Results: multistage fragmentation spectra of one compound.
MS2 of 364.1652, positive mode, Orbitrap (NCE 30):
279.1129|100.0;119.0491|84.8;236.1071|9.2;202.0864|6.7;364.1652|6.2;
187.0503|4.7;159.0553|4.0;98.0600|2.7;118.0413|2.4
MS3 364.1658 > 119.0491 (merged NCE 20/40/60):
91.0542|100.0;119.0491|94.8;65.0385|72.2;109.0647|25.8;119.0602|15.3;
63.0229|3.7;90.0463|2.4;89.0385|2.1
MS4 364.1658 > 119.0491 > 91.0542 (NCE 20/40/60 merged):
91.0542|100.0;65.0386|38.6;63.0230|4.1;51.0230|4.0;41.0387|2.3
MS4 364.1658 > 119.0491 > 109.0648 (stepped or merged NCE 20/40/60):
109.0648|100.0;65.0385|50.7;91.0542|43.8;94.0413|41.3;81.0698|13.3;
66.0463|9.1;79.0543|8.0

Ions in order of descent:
C21H22N3O3+ -(C13H15N3O2)-> C8H7O+ -(CO)-> C7H7+
adduct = [M+H]+
formula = C21H21N3O3
smiles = O=C(Nc1ccc2c(c1)C(=O)NCC2)c1ccc(CN2CCCC2=O)cc1
